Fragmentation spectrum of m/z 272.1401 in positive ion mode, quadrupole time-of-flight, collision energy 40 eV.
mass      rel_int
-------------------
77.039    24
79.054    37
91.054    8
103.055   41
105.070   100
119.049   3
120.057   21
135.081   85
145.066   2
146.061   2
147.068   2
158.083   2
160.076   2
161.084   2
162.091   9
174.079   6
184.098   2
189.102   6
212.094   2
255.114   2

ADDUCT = [M+H]+
CANDIDATE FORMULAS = C15H17N3O2 (+2.8 ppm), C12H21ClF3N (+5.0 ppm), C10H23FNO4P (-7.6 ppm), C12H21N3O2S (-9.7 ppm); 18 CHNOPSFCl formulas within 10 ppm
FORMULA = C15H17N3O2
FRAGMENTS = 135.081 C9H11O+, 105.070 C8H9+, 103.055 C8H7+
GROUPS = methoxy; nitrile; benzene ring
SMILES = CCc1nc(C#N)c(NCCc2ccc(OC)cc2)o1
